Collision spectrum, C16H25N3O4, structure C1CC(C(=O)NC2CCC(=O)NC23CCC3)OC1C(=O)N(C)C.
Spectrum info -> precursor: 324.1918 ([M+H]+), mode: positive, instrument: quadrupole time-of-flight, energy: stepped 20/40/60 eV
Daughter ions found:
72.046: 75, 82.066: 67, 94.067: 45, 96.082: 41, 110.061: 35, 110.098: 46, 114.092: 423, 138.092: 333, 142.087: 651, 170.082: 88
187.109: 51, 233.130: 87, 251.140: 183, 261.124: 120, 306.182: 999, 324.192: 737
